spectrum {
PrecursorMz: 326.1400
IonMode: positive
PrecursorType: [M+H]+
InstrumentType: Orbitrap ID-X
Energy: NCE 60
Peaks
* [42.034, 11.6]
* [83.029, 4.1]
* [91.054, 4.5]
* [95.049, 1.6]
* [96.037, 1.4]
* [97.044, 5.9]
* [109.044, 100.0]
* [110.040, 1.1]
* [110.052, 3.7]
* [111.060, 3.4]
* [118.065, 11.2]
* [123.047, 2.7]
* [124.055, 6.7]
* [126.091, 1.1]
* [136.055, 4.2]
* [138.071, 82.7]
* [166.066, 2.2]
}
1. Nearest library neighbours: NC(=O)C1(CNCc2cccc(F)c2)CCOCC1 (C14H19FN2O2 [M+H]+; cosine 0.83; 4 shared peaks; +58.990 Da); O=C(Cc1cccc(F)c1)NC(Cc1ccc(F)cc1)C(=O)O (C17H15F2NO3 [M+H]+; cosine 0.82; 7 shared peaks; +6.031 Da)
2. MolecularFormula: C17H16FN5O
3. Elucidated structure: Cc1ccc(-c2nnn(CC(=O)N(C)c3ccc(F)cc3)n2)cc1
